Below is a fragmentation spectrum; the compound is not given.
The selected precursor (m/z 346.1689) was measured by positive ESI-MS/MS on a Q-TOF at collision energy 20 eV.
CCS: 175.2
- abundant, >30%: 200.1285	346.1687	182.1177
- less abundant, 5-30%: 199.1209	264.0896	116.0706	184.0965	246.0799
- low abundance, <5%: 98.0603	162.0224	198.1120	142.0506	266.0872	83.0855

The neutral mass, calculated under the [M+H]+ assumption, is 346.1689 - 1.0073 = 345.1616 Da.
The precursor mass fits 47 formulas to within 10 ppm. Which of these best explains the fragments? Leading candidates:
C14H21F2N5O3 +1.1 ppm, 91%
C16H27NO5S +1.8 ppm, 98%
C9H24FN7O4S +6.3 ppm, 95%
On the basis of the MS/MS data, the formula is C16H27NO5S (+1.8 ppm; 4 rings and double bonds).
Proposed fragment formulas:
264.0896 C10H18NO5S+, loss of C6H10
200.1285 C10H18NO3+, loss of C6H10O2S
199.1209 C10H17NO3+, loss of C6H11O2S
182.1177 C10H16NO2+, loss of C6H12O3S
116.0706 C5H10NO2+, loss of C11H18O3S
Portions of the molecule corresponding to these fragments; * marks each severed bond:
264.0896 *S(=O)(=O)C(C(=O)N1CCC(C(=O)O)C1)C(C)C
200.1285 *C(C(=O)N1CCC(C(=O)O)C1)C(C)C
199.1209 *C(C(=O)N1CCC(C(=O)O)C1)C(C)C
182.1177 *C(=O)C1CCN(C(=O)C(*)C(C)C)C1
These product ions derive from CC(C)C(C(=O)N1CCC(C(=O)O)C1)S(=O)(=O)C1CCCCC1, molecular formula C16H27NO5S.
